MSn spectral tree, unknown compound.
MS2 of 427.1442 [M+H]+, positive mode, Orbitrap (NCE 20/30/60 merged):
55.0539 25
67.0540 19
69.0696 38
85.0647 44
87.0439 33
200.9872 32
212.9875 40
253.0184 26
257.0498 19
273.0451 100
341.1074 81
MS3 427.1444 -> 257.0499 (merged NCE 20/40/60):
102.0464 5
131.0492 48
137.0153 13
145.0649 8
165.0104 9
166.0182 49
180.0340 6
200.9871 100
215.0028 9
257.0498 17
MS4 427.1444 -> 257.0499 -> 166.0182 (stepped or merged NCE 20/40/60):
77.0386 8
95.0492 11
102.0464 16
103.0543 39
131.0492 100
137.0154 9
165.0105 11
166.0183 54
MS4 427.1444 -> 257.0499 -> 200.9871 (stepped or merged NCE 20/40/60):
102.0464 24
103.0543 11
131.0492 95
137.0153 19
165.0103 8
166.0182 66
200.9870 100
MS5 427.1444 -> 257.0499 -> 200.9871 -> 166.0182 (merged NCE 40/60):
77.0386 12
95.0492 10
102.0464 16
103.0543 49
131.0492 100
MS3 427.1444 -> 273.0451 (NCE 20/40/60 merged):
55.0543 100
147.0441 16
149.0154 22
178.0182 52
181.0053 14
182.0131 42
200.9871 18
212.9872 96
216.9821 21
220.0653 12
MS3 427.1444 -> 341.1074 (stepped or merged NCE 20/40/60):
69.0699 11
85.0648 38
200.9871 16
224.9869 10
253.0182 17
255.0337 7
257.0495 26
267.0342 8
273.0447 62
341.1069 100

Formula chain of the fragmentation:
C22H29Cl2O4+ -(C9H14O3)-> C13H15Cl2O+ -(C4H8Cl)-> C9H7ClO+
C22H29Cl2O4+ -(C9H14O3)-> C13H15Cl2O+ -(C4H8)-> C9H7Cl2O+ -(Cl)-> C9H7ClO+
C22H29Cl2O4+ -(C9H14O2)-> C13H15Cl2O2+
C22H29Cl2O4+ -(C4H6O2)-> C18H23Cl2O2+
Formula: C22H28Cl2O4
Class: Indanes / Indanones
Name: DCPIB
Smiles: CCCCC1(C2CCCC2)Cc2cc(OCCCC(=O)O)c(Cl)c(Cl)c2C1=O
